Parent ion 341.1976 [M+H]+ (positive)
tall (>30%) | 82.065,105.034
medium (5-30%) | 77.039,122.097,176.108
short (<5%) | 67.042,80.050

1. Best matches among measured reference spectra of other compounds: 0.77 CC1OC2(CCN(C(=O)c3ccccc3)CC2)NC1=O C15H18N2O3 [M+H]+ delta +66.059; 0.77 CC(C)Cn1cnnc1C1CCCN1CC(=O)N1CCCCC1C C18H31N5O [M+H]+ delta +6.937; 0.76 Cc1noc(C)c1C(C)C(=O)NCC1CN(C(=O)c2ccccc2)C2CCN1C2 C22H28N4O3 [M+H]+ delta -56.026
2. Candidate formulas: C10H26FN8O2P (+0.8 ppm), C19H24N4O2 (+1.2 ppm), C14H24F4N4O (+5.0 ppm); 38 CHNOPSFCl formulas within 10 ppm
3. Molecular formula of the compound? C19H24N4O2
4. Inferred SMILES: Cc1nnc(CN2C3CCC2CC(N(C)C(=O)c2ccccc2)C3)o1
5. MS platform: Bruker timsTOF Pro 2
6. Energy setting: 40 eV
7. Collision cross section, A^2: 187.8
